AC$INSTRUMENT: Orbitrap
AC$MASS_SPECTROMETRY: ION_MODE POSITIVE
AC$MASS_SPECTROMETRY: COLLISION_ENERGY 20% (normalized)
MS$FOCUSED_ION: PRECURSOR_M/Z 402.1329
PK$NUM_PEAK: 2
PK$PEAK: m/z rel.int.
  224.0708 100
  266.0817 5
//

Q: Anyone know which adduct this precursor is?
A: [M+H]+
Q: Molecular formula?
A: C24H19NO5
Q: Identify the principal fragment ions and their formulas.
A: 266.0817 C16H12NO3+; 224.0708 C14H10NO2+
Q: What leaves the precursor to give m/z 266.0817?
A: C8H8O2
Q: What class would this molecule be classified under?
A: Phenol esters
Q: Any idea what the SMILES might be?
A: CC(=O)Oc1ccc(C2(c3ccc(OC(C)=O)cc3)C(=O)Nc3ccccc32)cc1
Q: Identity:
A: Oxyphenisatin acetate
